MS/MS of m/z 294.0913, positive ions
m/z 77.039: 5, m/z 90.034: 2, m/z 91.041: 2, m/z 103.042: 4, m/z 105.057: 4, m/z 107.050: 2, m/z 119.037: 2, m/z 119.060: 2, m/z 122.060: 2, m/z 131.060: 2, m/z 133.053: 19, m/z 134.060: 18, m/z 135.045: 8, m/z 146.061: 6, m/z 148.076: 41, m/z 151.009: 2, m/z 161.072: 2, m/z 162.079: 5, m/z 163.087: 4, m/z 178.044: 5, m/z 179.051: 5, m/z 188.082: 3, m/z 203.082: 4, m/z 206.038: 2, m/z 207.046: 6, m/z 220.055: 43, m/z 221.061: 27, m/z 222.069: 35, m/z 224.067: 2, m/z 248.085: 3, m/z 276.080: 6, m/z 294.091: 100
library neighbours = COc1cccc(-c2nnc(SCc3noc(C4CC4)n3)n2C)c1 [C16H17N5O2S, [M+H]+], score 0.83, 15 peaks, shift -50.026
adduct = [M+H]+
formula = C13H15N3O3S
fragments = 276.080 C13H14N3O2S+, 222.069 C10H12N3OS+, 220.055 C10H10N3OS+
groups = carboxylic acid; methoxy; thioether; benzene ring
smiles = COc1ccc(-c2nnc(SC(C)C(=O)O)n2C)cc1
instrument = Bruker timsTOF Pro 2
collision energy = 20/40/60 eV combined
ccs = 165.0
